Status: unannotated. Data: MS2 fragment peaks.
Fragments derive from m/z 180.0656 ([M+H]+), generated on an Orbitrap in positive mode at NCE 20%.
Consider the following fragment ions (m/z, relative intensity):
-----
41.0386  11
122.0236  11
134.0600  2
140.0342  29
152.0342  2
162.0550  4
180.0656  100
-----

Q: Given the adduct [M+H]+, what is the neutral mass? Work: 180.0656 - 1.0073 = 179.0583 Da.
My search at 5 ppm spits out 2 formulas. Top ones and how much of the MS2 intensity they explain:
C9H9NO3 +0.4 ppm, 100%
C7H11F2NS +1.7 ppm, 72%
Peak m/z 122.0236 is consistent with C6H4NO2+, a subformula of C9H9NO3 but not of C7H11F2NS.
Best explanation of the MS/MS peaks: C9H9NO3 (+0.4 ppm, RDBE 6).
The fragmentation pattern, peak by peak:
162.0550 C9H8NO2+, loss of water (H2O)
140.0342 C6H6NO3+, loss of C3H4
122.0236 C6H4NO2+, loss of C3H6O
41.0386 C3H5+, loss of C6H5NO3
Record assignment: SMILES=O=C(O)c1ccc(=O)n(C2CC2)c1; formula=C9H9NO3
